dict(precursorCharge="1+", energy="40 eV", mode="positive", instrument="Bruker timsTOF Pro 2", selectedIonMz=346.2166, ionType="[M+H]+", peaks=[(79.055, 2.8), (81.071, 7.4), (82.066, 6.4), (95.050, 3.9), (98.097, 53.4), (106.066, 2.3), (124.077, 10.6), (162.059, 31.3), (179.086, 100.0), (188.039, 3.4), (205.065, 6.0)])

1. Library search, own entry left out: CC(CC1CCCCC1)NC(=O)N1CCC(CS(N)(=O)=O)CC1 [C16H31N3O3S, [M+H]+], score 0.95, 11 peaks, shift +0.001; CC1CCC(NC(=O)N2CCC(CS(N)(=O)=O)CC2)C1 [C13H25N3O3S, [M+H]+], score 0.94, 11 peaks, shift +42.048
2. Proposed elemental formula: C16H31N3O3S
3. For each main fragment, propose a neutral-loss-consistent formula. 162.059 C6H12NO2S+, 124.077 C7H10NO+, 98.097 C6H12N+
4. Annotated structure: CC1(C)CCC(CNC(=O)N2CCC(CS(N)(=O)=O)CC2)CC1
